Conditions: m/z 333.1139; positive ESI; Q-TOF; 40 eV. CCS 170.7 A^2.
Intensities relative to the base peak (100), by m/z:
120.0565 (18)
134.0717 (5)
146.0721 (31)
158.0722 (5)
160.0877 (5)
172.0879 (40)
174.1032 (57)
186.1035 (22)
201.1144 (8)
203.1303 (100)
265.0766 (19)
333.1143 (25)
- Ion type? [M+H]+
- Proposed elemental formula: C14H16N6O2S
- Structure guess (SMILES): O=S(=O)(c1c[nH]cn1)N1CCCC(c2nnc3ccccn23)C1
